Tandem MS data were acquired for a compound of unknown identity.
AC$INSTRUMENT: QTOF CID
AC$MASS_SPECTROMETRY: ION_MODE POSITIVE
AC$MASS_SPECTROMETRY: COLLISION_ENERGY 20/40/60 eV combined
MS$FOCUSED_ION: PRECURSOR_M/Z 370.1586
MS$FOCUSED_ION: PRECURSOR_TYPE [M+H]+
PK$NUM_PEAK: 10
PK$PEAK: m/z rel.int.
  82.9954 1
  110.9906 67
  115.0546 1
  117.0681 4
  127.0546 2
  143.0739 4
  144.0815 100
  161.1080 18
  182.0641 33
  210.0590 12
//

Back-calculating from [M+H]+, 370.1586 - 1.0073 yields a neutral mass of 369.1513 Da.
formula_candidates=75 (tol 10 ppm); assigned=C20H23N3O2S; error=+0.6 ppm; rdbe=11
Major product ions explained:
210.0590 C10H12NO2S+, loss of C10H12N2
182.0641 C9H12NOS+, loss of C11H12N2O
161.1080 C10H13N2+, loss of C10H11NO2S
144.0815 C10H10N+, loss of C10H14N2O2S
143.0739 C10H9N+, loss of C10H15N2O2S
110.9906 C5H3OS+, loss of C15H21N3O
Note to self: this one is CC(C)C(NC(=O)c1cccs1)C(=O)NCCc1c[nH]c2ccccc12, C20H23N3O2S.
